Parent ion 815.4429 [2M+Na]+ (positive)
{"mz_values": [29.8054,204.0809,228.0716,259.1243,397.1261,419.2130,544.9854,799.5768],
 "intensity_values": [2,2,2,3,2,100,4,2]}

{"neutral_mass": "396.2274", "formula": "C21H28N6O2", "precursor_ion": "C42H56N12NaO4+", "smiles": "NC(=O)c1cc(C2CCCN(C(=O)c3ccc(N4CCCCCC4)nc3)C2)[nH]n1", "instrument": "Bruker timsTOF Pro 2", "collision_energy": "60 eV", "ccs": "286.0"}
